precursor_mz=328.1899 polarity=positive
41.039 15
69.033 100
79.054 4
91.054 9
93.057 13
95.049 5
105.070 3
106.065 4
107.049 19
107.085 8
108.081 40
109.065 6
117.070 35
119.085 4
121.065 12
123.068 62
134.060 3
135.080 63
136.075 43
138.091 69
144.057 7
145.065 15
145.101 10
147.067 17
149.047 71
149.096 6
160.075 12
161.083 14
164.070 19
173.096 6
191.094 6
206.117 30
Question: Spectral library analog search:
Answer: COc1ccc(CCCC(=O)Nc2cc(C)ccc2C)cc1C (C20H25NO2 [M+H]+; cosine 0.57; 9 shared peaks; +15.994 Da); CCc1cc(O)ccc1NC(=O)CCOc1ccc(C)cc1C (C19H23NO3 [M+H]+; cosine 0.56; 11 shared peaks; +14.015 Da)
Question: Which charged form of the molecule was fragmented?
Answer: [M+H]+
Question: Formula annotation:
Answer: C20H25NO3
Question: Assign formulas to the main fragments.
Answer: 149.047 C8H7NO2+, 138.091 C8H12NO+, 135.080 C9H11O+, 123.068 C7H9NO+, 69.033 C4H5O+
Question: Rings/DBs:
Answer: 9
Question: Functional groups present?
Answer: amide, methoxy, benzene ring
Question: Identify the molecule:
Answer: 4-(4-ethylphenoxy)-N-(2-methoxy-5-methylphenyl)butanamide
Question: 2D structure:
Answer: c1(OC)ccc(C)cc1NC(=O)CCCOc1ccc(CC)cc1
Question: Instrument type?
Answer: Orbitrap ID-X
Question: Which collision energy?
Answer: 60% (normalized)
